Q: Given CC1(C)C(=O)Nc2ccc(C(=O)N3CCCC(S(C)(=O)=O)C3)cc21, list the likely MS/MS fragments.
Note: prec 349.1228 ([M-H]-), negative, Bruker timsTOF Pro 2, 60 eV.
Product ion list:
<pre>
[159.069,100%] <C10H9NO->
[200.059,21%] <C11H8N2O2->
[214.075,23%] <C12H10N2O2->
[215.083,55%] <C12H11N2O2->
[229.099,29%] <C13H13N2O2->
[253.098,33%] <C15H13N2O2->
[254.106,44%] <C15H14N2O2->
[269.131,33%] <C16H17N2O2->
</pre>
